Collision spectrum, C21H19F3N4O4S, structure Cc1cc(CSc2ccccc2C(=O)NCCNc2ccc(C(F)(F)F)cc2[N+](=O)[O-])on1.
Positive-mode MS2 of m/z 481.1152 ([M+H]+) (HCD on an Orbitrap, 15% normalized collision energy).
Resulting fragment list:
masses: [178.0322, 187.0602, 232.0428, 249.0691, 250.0532, 275.0848, 461.1079, 481.1145]
heights: [8, 11, 61, 46, 96, 100, 26, 7]
ann: [null, null, "C12H10NO2S+", "C12H13N2O2S+", null, "C14H15N2O2S+", "C21H19F2N4O4S+", "C21H20F3N4O4S+"]
